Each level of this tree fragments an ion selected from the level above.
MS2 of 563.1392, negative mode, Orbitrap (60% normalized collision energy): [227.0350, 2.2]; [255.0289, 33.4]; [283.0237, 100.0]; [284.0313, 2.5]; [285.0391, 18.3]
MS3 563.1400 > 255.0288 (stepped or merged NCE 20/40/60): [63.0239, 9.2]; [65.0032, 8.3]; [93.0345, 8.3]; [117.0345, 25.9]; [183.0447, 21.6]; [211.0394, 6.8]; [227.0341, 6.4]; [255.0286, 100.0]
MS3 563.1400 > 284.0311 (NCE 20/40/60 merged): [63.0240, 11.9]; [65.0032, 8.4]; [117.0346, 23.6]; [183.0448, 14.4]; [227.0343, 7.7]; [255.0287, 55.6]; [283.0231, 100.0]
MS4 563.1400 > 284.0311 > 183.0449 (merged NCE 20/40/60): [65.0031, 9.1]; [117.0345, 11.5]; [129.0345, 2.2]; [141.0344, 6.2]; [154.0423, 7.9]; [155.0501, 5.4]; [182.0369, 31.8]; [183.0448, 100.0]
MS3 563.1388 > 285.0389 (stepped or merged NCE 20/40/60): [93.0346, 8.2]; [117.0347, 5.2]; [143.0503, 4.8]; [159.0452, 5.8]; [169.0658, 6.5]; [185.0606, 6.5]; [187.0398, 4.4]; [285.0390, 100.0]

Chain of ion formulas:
C26H27O14- -(C12H20O9)-> C14H7O5-
C26H27O14- -(C11H19O8)-> C15H8O6-
C26H27O14- -(C11H18O8)-> C15H9O6-
Precursor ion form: [M-H]-
Assigned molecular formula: C26H28O14
Which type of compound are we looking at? Flavonoid glycosides
Biosynthetic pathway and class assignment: Shikimates and Phenylpropanoids / Flavonoids / Flavonols
What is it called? Kaenpferol 3-xyloside 7-rhamnoside
Top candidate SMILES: CC1OC(Oc2cc(O)c3c(=O)c(OC4OCC(O)C(O)C4O)c(-c4ccc(O)cc4)oc3c2)C(O)C(O)C1O
Organisms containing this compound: Vicia faba, Lotus tenuis, Lotus hirsutus, among others
